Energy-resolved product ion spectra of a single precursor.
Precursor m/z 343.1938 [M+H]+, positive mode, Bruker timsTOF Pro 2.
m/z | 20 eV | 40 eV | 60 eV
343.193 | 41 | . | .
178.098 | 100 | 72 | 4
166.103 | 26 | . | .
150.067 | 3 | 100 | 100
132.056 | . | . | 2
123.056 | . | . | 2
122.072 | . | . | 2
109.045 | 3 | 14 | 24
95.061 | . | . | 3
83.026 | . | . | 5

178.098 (C9H12N3O+) rules the low-energy spectrum, and 150.067 (C7H8N3O+) rules the high-energy one.
Fragment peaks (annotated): 178.098 C9H12N3O+; 166.103 C10H13FN+; 150.067 C7H8N3O+; 109.045 C7H6F+. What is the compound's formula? C19H23FN4O. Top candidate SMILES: Cn1nc(C2CCC2)cc1NC(=O)N(Cc1ccccc1F)C1CC1.
